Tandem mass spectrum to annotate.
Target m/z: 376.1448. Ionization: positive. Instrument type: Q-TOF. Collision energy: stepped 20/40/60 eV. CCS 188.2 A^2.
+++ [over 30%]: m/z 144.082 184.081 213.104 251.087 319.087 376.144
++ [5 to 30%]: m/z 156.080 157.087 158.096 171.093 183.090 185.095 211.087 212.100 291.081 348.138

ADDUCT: [M+H]+
FORMULA: C17H21N5O3S
SMILES: O=S(C)(=O)N1CCc2c(cccc2-n2nnc(C(=O)NC3CC3)c2C)C1
